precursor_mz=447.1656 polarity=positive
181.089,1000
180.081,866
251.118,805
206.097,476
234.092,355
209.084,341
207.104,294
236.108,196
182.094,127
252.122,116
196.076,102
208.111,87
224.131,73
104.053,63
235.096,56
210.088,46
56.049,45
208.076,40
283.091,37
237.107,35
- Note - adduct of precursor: [M]+
- Formulas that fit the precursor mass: C19H28ClF2N5OS (-2.2 ppm), C22H29N3O3S2 (+2.5 ppm), C16H31F2N3O5S2 (-2.6 ppm), C27H23F2NO3 (+3.5 ppm), C24H28Cl2FN3 (+3.8 ppm); 97 CHNOPSFCl formulas within 5 ppm
- Predicted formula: C22H29N3O3S2
- PRECURSOR_FORMULA: C22H29N3O3S2+
- Which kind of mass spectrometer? Orbitrap ID-X
- Energy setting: 60% (normalized)
